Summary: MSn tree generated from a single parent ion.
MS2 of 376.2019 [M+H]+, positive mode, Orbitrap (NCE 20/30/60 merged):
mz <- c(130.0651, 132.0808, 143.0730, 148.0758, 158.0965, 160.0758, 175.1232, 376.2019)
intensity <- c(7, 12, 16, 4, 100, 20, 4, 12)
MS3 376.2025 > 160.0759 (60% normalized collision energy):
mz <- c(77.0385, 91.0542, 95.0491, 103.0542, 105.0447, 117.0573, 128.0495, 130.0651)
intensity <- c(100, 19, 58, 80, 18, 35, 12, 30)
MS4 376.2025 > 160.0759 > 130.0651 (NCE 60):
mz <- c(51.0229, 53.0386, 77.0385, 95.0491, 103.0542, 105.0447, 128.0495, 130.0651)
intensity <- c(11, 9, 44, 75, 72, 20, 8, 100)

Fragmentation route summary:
C23H26N3O2+ -(C13H16N2O)-> C10H10NO+ -(CH2O)-> C9H8N+
Formula	C23H25N3O2
Smiles	COc1cccc2ccn(CCC(=O)NCCc3cn(C)c4ccccc34)c12
